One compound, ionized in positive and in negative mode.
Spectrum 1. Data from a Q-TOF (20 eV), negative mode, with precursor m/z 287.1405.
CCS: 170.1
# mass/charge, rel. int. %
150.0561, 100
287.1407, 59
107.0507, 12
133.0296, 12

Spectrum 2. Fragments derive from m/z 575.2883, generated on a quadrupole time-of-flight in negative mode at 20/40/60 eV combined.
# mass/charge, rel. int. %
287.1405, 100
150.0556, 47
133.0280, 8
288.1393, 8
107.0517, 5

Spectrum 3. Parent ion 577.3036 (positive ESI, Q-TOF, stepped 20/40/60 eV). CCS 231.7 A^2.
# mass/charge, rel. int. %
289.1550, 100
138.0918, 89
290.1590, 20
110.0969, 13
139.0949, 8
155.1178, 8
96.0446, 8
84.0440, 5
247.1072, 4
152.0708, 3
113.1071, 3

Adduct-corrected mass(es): 288.1478 from 287.1405 as [M-H]-; 288.1478 from 575.2883 as [2M-H]-; 288.1482 from 577.3036 as [2M+H]+.
1. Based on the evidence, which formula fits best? C16H20N2O3
2. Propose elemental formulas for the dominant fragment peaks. from the [2M-H]- precursor, 287.1405 C16H19N2O3-, 150.0556 C8H8NO2-, 133.0280 C8H5O2-, 107.0517 C7H7O-
3. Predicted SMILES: CC1CC1N1CC(NC(=O)Cc2ccccc2O)CC1=O
